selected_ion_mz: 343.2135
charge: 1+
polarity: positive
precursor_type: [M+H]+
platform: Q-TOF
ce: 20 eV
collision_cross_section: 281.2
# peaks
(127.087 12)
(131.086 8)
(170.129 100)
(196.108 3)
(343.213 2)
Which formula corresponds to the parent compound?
C19H26N4O2
Name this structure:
1-[1-(3-tert-butyl-1,2,4-oxadiazol-5-yl)ethyl]-3-[(1r,3r)-3-phenylcyclobutyl]urea
SMILES:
CC(NC(=O)NC1CC(c2ccccc2)C1)c1nc(C(C)(C)C)no1
